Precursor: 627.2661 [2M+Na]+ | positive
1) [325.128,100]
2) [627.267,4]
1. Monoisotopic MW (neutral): 302.1379
2. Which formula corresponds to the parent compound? C15H18N4O3
3. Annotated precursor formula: C30H36N8NaO6+
4. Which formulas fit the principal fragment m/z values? 325.128 C15H18N4NaO3+
5. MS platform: Bruker timsTOF Pro 2
6. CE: 20 eV
7. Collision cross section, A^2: 252.3
